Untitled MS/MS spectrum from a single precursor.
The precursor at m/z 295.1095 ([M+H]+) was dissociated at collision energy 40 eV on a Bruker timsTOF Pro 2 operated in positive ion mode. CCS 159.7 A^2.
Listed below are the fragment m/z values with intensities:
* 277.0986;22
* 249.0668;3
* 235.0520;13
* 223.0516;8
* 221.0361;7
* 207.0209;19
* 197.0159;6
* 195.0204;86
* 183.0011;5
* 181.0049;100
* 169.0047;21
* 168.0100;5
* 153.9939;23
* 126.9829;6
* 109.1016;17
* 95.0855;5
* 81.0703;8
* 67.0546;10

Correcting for [M+H]+, the parent compound comes out at 295.1095 - 1.0073 = 294.1022 Da.
formula_candidates=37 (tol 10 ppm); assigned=C12H17F3N2OS; error=+2.9 ppm; rdbe=4
Consistent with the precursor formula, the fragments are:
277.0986 C12H16F3N2S+, loss of water (H2O)
207.0209 C7H6F3N2S+, loss of C5H12O
195.0204 C6H6F3N2S+, loss of C6H12O
181.0049 C5H4F3N2S+, loss of C7H14O
169.0047 C4H4F3N2S+, loss of C8H14O
153.9939 C4H3F3NS+, loss of C8H15NO
109.1016 C8H13+, loss of C4H5F3N2OS
Annotated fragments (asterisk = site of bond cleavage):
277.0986 *C1CCN(c2ncc(C(F)(F)F)s2)CC(C)(C)C1
207.0209 *CCN(C*)c1ncc(C(F)(F)F)s1
169.0047 *N(*)c1ncc(C(F)(F)F)s1
153.9939 *c1ncc(C(F)(F)F)s1
Final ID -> c1nc(N2CCC(O)CC(C)(C)C2)sc1C(F)(F)F | C12H17F3N2OS
